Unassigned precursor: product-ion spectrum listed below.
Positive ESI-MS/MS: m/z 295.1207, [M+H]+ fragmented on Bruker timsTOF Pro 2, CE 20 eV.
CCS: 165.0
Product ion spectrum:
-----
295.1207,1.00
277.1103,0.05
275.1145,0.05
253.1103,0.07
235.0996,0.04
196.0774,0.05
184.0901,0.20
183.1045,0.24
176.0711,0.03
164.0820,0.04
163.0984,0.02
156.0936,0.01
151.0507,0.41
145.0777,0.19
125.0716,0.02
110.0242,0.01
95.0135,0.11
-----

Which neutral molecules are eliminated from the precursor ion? H2O (water) to 277.1103, FH (hydrogen fluoride) to 275.1145. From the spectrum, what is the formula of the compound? C13H15FN4O3. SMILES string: c1(C)nnc(N2CC(F)CC2CNC(=O)c2ccoc2)o1. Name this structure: N-{[(2S,4S)-4-fluoro-1-(5-methyl-1,3,4-oxadiazol-2-yl)pyrrolidin-2-yl]methyl}furan-3-carboxamide.
